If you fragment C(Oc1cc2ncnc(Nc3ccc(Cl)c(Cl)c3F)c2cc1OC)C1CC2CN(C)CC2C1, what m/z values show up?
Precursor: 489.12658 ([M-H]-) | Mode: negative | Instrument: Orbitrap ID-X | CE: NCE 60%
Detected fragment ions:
(148.99107, 15.9),
(231.04289, 15.8),
(259.03735, 5.9),
(259.97769, 45.4),
(260.04410, 5.3),
(263.03354, 5.5),
(272.98566, 5.7),
(287.97269, 100.0),
(288.98007, 6.8),
(295.01416, 26.1),
(300.97974, 7.0),
(301.98813, 72.8),
(315.96704, 99.1),
(316.97516, 21.2),
(329.98267, 79.5),
(330.98987, 7.6)
